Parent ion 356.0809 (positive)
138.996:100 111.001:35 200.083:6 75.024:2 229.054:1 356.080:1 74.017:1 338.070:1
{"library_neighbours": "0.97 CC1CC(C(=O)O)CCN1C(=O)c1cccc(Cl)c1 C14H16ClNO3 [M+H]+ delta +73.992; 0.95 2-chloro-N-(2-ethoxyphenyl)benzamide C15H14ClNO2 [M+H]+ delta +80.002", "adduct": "[M+H]+", "neutral_mass": "355.0724", "candidate_formulas": "C15H15ClFN3O4 (+0.3 ppm), C14H15FN3O5P (+0.8 ppm), C18H14ClN3O3 (+3.5 ppm), C7H20Cl2FN7O2S (-6.8 ppm); 112 CHNOPSFCl formulas within 10 ppm", "formula": "C18H14ClN3O3", "groups": "amide, benzene ring, aryl chloride", "name": "N-[2-(4-chlorobenzamido)phenyl]-3-methyl-1,2-oxazole-5-carboxamide", "smiles": "c1cccc(NC(=O)c2ccc(Cl)cc2)c1NC(=O)c1cc(C)no1", "instrument": "Bruker timsTOF Pro 2", "collision_energy": "stepped 20/40/60 eV", "ccs": "184.4"}
